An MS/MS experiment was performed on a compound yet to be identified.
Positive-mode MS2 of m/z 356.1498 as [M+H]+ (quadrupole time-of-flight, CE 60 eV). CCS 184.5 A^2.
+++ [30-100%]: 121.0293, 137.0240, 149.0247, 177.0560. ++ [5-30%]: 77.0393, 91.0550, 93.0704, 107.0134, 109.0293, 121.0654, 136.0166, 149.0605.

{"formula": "C20H21NO5", "groups": "carboxylic acid, amide, benzene ring", "smiles": "CC(CNC(=O)c1ccc2c(c1)OCCCO2)(C(=O)O)c1ccccc1", "name": "3-[(3,4-dihydro-2H-1,5-benzodioxepin-7-yl)formamido]-2-methyl-2-phenylpropanoic acid"}
